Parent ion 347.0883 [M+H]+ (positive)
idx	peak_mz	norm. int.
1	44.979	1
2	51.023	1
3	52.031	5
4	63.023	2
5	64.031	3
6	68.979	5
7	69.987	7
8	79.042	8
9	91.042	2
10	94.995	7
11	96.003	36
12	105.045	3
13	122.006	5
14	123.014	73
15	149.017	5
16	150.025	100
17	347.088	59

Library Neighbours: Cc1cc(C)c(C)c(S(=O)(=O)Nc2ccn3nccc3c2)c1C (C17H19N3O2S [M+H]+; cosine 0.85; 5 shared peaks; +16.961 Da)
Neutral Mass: 346.0810
Formula: C17H18N2O2S2
Groups: aniline nitrogen, sulfonamide, benzene ring, thiazole
Smiles: Cc1cc(C)c(C)c(S(=O)(=O)Nc2ccc3ncsc3c2)c1C
Instrument: Orbitrap ID-X, MSn scans merged into one pseudo-MS2
Collision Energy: merged NCE 20/40/45/60
